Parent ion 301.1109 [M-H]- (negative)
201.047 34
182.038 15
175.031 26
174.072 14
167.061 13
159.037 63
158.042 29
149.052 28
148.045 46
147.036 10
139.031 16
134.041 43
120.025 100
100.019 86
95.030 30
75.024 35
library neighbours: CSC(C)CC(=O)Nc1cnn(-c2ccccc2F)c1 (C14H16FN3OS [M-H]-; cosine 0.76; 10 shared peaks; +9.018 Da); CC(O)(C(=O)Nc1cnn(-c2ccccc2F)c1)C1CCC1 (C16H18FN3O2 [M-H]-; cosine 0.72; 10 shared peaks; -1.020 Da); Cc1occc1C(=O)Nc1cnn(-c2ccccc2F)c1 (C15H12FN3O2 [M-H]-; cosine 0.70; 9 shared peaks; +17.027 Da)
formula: C15H15FN4O2
fragments: 201.047 C11H6FN2O-, 159.037 C9H4FN2-, 75.024 C6H3-
groups: amide; lactam; benzene ring; pyrazole; aryl fluoride
smiles: N1(C)CC(C(=O)Nc2cnn(-c3ccccc3F)c2)CC1=O
instrument: Bruker timsTOF Pro 2
collision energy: 60 eV
ccs: 176.0
